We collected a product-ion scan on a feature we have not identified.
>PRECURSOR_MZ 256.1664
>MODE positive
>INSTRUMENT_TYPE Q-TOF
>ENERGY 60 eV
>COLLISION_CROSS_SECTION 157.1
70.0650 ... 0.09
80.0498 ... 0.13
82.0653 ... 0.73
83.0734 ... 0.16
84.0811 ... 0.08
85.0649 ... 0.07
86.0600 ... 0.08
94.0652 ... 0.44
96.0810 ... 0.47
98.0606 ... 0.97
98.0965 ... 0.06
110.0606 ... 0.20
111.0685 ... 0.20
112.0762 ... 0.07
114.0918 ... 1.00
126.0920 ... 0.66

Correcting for [M+H]+, the parent compound comes out at 256.1664 - 1.0073 = 255.1591 Da.
We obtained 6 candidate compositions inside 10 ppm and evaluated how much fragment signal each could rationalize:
C12H21N3O3 +3.3 ppm, 97%
C10H23F2N3S +4.1 ppm, 6%
C10H18FN7 -6.5 ppm, 38%
C12H21F4N -7.4 ppm, 6%
Best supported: C12H21N3O3, mass error +3.3 ppm, RDBE 4.
Going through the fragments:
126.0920 C7H12NO+, loss of C5H10N2O2
114.0918 C6H12NO+, loss of C6H10N2O2
98.0606 C5H8NO+, loss of C7H14N2O2
96.0810 C6H10N+, loss of C6H12N2O3
82.0653 C5H8N+, loss of C7H14N2O3
Substructure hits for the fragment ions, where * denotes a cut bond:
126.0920 *CN1CCCC1(*)COC
114.0918 *N1CCCC1(*)COC
98.0606 *CC(=O)N1CCC1
Taken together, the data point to COCC1(C(N)=O)CCCN1CC(=O)N1CCC1 (C12H21N3O3).
